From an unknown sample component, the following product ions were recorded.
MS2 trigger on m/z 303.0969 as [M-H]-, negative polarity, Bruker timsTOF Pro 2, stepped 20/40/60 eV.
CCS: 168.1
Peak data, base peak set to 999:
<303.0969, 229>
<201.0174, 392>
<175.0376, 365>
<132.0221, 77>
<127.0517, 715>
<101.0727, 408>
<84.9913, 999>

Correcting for [M-H]-, the parent compound comes out at 303.0969 + 1.0073 = 304.1042 Da.
47 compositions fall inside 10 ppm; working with C13H15F3N2O3 (+2.3 ppm; RDBE 6).
Peak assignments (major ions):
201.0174 C9H4F3O2-, loss of C4H10N2O
175.0376 C8H6F3O-, loss of C5H8N2O2
132.0221 C8H4O2-, loss of C5H10F3N2O
127.0517 C5H7N2O2-, loss of C8H7F3O
101.0727 C4H9N2O-, loss of C9H5F3O2
84.9913 CF3O-, loss of C12H14N2O2
The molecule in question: 2-methyl-2-{2-[4-(trifluoromethoxy)phenyl]acetamido}propanamide (C13H15F3N2O3), SMILES CC(C)(NC(=O)Cc1ccc(OC(F)(F)F)cc1)C(N)=O.
